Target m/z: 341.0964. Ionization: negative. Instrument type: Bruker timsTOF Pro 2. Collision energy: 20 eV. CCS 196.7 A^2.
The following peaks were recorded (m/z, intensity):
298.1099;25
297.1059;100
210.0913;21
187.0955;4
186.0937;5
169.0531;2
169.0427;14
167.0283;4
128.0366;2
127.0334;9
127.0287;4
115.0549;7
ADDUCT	[M-H]-
NEUTRAL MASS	342.1038
PRECURSOR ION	C18H17N2O3S-
FRAGMENTS	297.1059 C17H17N2OS-, 186.0937 C12H12NO-, 169.0427 C7H9N2OS-, 167.0283 C7H7N2OS-, 127.0334 C5H7N2S-, 115.0549 C9H7-
NEUTRAL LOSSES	CO2 (carbon dioxide) to 297.1059
FORMULA	C18H18N2O3S
RDBE	11
GROUPS	carboxylic acid; amide; benzene ring; thiazole
SMILES	O=C(O)c1csc(CCNC(=O)C2CC23CCc2ccccc23)n1
